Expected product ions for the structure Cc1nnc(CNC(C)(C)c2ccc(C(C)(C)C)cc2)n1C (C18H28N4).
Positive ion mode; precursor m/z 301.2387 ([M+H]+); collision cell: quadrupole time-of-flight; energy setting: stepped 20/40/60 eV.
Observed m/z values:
dominant, over 30%: [98.0719 [C4H8N3+],110.0719 [C5H8N3+],127.0986 [C5H11N4+],175.1489 [C13H19+],301.2386 [C18H29N4+]]
intermediate, 5 to 30%: [145.1003,160.1246 [C12H16+]]
minor, up to 5%: [117.0686 [C9H9+],147.1186]
